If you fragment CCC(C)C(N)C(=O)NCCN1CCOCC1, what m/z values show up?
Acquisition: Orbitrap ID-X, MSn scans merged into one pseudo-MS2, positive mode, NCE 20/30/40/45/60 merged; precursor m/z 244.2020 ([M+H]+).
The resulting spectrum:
high [> 30 %]: 86.096	244.202	114.091	157.134	72.044
mid [5–30 %]: 69.070	44.049	70.065
